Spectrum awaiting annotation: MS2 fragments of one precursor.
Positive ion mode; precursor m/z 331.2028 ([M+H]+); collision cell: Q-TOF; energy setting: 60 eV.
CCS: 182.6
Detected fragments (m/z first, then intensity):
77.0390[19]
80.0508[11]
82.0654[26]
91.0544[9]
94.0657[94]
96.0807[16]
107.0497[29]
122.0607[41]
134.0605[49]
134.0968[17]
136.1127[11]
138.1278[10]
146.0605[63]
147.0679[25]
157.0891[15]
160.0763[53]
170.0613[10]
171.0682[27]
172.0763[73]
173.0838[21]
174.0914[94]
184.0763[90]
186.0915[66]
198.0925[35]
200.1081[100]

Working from [M+H]+: M = 331.2028 - 1.0073 = 330.1955 Da.
We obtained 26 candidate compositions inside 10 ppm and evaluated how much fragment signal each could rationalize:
C19H26N2O3 +3.6 ppm, 100%
C17H23FN6 -3.9 ppm, 87%
C12H23FN8O2 +8.2 ppm, 56%
C16H28ClFN4 -9.5 ppm, 91%
Formula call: C19H26N2O3 | +3.6 ppm | RDBE 8
Annotated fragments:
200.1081 C13H14NO+, loss of C6H13NO2
186.0915 C12H12NO+, loss of C7H15NO2
184.0763 C12H10NO+, loss of C7H17NO2
174.0914 C11H12NO+, loss of C8H15NO2
172.0763 C11H10NO+, loss of C8H17NO2
146.0605 C9H8NO+, loss of C10H19NO2
94.0657 C6H8N+, loss of C13H19NO3
Candidate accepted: CCCC(OC)C(=O)N1CCC(c2nc3cccc(C)c3o2)CC1, C19H26N2O3.
